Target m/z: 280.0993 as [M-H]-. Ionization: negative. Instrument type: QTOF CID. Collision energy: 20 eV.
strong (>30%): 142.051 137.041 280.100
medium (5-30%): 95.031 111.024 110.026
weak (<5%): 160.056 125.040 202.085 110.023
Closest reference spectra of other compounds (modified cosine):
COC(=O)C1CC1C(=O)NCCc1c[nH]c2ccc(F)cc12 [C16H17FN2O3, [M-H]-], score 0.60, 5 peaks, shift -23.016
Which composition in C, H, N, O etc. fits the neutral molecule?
C14H16FNO4
Please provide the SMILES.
COc1cccc(F)c1C(C)NC(=O)C1CC1C(=O)O
